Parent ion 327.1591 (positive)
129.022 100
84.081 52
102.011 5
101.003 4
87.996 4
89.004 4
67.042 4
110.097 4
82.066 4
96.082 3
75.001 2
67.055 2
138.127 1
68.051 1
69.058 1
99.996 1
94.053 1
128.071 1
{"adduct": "[M+H]+", "neutral_mass": "326.1510", "formula": "C15H23ClN4O2", "precursor_ion": "C15H24ClN4O2+", "smiles": "O=C(NCc1nn(C)cc1Cl)N1CCC(OC2CCC2)CC1", "instrument": "Bruker timsTOF Pro 2", "collision_energy": "60 eV", "ccs": "183.6"}
